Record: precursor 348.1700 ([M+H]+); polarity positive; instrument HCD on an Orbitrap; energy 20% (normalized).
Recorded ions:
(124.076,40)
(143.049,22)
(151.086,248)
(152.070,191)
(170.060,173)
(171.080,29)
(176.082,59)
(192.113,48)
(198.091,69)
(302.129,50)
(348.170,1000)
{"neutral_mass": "347.1634", "formula": "C21H21N3O2", "fragments": "198.091 C13H12NO+, 170.060 C11H8NO+, 151.086 C8H11N2O+", "groups": "amide; benzene ring; pyridine", "smiles": "CCOc1ccc2ccccc2c1C=NNC(=O)c1ccc(CC)cn1"}
